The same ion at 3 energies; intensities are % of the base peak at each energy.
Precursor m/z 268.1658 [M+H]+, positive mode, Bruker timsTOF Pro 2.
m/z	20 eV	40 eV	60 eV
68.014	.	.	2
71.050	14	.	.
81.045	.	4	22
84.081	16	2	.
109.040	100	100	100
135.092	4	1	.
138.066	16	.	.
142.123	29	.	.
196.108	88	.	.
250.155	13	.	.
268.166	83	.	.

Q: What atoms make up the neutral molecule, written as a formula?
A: C13H21N3O3
Q: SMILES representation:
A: COCC1CN(C(=O)c2cn(C)cn2)CC(C)(C)O1
